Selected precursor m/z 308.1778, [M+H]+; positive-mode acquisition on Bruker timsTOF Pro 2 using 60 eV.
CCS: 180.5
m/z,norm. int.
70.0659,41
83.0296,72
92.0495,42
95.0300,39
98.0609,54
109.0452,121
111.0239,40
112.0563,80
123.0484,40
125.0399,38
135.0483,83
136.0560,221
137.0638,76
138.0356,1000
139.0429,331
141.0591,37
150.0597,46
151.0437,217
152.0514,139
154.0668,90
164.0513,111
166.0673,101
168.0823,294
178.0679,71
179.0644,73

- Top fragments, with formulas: 168.0823 C9H11FNO+, 151.0437 C8H6FNO+, 139.0429 C7H6FNO+, 138.0356 C7H5FNO+, 136.0560 C8H7FN+
- m/z 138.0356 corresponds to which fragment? C7H5FNO+
- Chemical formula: C16H22FN3O2
- What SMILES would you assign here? COc1cc(F)ccc1N1CCN(C(=O)C2CCNC2)CC1
